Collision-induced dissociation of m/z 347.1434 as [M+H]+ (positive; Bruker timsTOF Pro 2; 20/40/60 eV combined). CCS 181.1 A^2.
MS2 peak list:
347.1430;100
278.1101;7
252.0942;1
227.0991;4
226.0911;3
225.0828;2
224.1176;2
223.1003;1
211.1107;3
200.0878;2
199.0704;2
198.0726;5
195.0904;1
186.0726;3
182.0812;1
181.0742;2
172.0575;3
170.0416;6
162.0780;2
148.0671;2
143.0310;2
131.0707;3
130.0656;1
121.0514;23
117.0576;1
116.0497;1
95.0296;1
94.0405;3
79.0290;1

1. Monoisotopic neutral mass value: 346.1354
2. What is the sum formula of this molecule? C16H16F2N6O
3. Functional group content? aniline nitrogen; benzene ring; piperazine
4. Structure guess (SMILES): FC(F)Oc1cccc(N2CCN(c3ccc4nncn4n3)CC2)c1
